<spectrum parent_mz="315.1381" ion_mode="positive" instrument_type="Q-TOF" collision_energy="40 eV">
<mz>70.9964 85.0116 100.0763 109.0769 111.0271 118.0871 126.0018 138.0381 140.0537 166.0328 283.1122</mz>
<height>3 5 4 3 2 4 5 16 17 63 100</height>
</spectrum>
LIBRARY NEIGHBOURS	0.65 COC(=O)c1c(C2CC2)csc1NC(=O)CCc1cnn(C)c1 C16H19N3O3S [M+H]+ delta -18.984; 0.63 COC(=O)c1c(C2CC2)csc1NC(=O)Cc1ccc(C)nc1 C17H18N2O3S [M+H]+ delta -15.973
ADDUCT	[M+H]+
CANDIDATE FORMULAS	C14H20ClFN4O (-0.5 ppm), C14H22N2O4S (+2.5 ppm), C10H15F5N6 (+9.5 ppm); 47 CHNOPSFCl formulas within 10 ppm
FORMULA	C14H22N2O4S
FRAGMENTS	283.1122 C13H19N2O3S+, 166.0328 C8H8NOS+, 140.0537 C7H10NS+, 138.0381 C7H8NS+, 126.0018 C5H4NOS+, 118.0871 C5H12NO2+, 100.0763 C5H10NO+
SMILES	COC(C)(C)c1nc(C)c(C(=O)N2CCC(O)(CO)C2)s1
NAME	3-(hydroxymethyl)-1-[2-(2-methoxypropan-2-yl)-4-methyl-1,3-thiazole-5-carbonyl]pyrrolidin-3-ol
